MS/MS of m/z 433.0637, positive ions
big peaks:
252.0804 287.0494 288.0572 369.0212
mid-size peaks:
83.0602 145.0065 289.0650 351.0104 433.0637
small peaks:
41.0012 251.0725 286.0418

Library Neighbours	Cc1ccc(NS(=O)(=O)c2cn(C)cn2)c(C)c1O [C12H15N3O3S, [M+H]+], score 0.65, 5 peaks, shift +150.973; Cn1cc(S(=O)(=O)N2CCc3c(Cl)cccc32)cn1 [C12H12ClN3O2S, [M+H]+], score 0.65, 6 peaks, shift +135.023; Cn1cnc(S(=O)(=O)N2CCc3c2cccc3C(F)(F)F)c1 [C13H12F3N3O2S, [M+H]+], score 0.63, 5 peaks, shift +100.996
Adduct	[M+H]+
Candidate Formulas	C20H11F3N2O6 (-1.2 ppm), C18H14ClFN6O2S (-1.7 ppm), C11H16ClF6N4O3P (+2.7 ppm), C20H18Cl2N4OS (-3.3 ppm); 177 CHNOPSFCl formulas within 5 ppm
Formula	C18H14ClFN6O2S
Smiles	Cn1cc(S(=O)(=O)Nc2nc3ccccc3nc2Nc2ccc(F)c(Cl)c2)cn1
Instrument	Orbitrap ID-X
Collision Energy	NCE 30
